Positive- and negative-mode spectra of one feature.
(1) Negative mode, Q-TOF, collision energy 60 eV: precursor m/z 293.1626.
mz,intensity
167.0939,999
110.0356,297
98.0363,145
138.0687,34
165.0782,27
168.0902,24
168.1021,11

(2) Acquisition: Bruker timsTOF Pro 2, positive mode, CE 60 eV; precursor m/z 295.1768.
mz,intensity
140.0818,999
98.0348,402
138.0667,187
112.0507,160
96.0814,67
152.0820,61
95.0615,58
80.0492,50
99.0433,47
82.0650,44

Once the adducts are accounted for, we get 294.1699 from 293.1626 as [M-H]-; 294.1695 from 295.1768 as [M+H]+.
1. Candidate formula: C14H22N4O3
2. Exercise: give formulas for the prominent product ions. from the [M-H]- precursor, 167.0939 C7H11N4O-; 138.0687 C6H8N3O-; 110.0356 C4H4N3O-; 98.0363 C3H4N3O-
3. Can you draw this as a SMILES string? O=C(COC1CCCC1)N1CCCC(c2nc(=O)[nH][nH]2)C1
